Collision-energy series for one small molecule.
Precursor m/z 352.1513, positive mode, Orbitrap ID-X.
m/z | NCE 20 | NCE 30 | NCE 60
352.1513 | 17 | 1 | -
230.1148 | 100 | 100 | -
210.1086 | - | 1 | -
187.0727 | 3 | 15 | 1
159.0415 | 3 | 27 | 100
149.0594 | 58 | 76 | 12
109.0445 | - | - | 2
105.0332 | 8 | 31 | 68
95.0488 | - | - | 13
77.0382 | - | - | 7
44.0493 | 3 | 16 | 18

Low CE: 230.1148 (C12H15F3N+) most intense. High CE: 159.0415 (C8H6F3+) most intense.
- By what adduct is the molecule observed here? [M+H]+
- Which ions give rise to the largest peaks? 230.1148 C12H15F3N+; 187.0727 C10H10F3+; 159.0415 C8H6F3+; 149.0594 C9H9O2+; 105.0332 C7H5O+; 95.0488 C6H7O+; 44.0493 C2H6N+
- Molecular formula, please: C19H20F3NO2
- Suggested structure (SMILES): CC(Cc1cccc(C(F)(F)F)c1)NCCOC(=O)c1ccccc1
- Give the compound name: benfluorex
